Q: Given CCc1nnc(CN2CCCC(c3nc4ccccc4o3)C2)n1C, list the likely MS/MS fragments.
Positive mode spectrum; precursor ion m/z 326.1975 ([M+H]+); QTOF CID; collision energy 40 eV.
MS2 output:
strong (>30%): 146.061 [C9H8NO+] 215.118 [C13H15N2O+]
medium (5-30%): 96.082 [C6H10N+] 112.088 [C5H10N3+] 172.077 [C11H10NO+] 186.093 [C12H12NO+]
